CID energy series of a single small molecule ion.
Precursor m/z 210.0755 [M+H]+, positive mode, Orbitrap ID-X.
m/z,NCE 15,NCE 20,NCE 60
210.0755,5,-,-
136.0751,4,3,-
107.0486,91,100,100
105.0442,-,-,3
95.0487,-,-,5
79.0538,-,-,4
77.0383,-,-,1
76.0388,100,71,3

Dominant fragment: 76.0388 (C2H6NO2+) at low energy, 107.0486 (C7H7O+) at high energy.
{"formula": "C10H11NO4", "smiles": "O=C(O)CNC(=O)Cc1ccc(O)cc1", "name": "4-Hydroxyphenylacetylglycine"}
